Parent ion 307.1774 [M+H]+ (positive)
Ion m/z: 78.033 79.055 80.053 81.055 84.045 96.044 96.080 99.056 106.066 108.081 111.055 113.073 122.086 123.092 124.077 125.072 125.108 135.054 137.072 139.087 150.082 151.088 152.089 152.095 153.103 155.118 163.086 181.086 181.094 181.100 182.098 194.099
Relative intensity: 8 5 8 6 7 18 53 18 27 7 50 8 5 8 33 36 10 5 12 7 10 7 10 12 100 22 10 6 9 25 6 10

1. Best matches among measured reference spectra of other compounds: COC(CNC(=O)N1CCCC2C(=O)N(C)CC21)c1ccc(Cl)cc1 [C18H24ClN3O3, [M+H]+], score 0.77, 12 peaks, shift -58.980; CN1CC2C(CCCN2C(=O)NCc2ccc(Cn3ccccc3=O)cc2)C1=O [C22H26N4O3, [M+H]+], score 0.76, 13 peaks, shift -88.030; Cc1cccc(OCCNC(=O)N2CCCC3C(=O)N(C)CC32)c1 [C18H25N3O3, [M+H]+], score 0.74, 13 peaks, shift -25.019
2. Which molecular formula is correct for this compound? C15H22N4O3
3. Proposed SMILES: CCc1onc(C)c1NC(=O)N1CCCC2C(=O)N(C)CC21
4. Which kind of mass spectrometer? Bruker timsTOF Pro 2
5. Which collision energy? 40 eV
6. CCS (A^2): 176.7
